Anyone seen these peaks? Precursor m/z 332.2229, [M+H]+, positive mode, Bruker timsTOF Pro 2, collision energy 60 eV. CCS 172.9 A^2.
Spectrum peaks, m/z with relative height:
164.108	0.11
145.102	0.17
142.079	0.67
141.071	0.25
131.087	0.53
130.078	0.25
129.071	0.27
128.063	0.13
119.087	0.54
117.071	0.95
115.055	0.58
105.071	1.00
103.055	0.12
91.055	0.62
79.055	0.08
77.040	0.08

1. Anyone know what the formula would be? C20H29NO3
2. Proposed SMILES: c1ccc(C2(C(=O)N3CCC(C)(COC)C3)CCOCC2)c(C)c1
3. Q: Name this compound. 3-(methoxymethyl)-3-methyl-1-[4-(2-methylphenyl)oxane-4-carbonyl]pyrrolidine
